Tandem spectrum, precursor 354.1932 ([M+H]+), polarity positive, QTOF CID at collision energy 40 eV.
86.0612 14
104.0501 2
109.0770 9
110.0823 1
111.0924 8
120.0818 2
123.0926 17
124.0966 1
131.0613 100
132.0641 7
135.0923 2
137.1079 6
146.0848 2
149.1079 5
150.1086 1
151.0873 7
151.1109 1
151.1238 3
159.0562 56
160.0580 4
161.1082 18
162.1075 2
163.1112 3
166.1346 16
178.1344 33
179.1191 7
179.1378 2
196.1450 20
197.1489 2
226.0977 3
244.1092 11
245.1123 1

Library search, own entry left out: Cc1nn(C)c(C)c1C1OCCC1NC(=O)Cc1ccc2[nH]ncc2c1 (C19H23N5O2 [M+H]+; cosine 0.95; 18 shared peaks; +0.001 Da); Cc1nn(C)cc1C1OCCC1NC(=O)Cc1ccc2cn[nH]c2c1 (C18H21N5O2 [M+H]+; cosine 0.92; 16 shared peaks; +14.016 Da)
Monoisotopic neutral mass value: 353.1852
Neutral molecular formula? C19H23N5O2
Molecular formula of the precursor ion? C19H24N5O2+
Write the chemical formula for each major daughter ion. 178.1344 C10H16N3+, 159.0562 C9H7N2O+, 131.0613 C8H7N2+
Interpret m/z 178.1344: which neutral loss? C9H8N2O2
Inferred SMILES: Cc1nn(C)c(C)c1C1OCCC1NC(=O)Cc1n[nH]c2ccccc12
